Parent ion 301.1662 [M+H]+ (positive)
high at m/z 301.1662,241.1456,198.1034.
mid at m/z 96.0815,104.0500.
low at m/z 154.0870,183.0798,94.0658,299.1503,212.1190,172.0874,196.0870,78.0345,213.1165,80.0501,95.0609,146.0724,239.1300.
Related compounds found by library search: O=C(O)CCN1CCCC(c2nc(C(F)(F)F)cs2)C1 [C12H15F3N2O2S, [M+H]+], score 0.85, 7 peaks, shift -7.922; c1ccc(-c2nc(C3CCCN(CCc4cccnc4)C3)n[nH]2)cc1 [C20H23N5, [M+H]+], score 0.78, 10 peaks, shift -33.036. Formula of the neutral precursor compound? C16H20N4O2. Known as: 3-[4-(3-phenyl-1H-1,2,4-triazol-5-yl)piperidin-1-yl]propanoic acid. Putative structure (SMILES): O=C(O)CCN1CCC(c2nc(-c3ccccc3)n[nH]2)CC1. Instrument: Bruker timsTOF Pro 2. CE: stepped 20/40/60 eV. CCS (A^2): 169.3.
